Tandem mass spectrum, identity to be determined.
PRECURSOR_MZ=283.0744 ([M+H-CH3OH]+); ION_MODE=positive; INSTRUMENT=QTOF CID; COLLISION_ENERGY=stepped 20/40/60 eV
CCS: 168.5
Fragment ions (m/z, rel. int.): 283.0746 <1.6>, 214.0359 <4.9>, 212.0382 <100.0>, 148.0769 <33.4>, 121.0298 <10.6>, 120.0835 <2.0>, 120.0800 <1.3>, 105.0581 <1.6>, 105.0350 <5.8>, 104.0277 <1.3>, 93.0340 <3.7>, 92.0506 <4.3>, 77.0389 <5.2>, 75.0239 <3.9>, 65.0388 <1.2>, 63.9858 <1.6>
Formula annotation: C13H18N2O5S
Which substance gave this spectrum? methyl 3-{[4-(ethylsulfamoyl)phenyl]formamido}propanoate
Identify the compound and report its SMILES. CCNS(=O)(=O)c1ccc(C(=O)NCCC(=O)OC)cc1
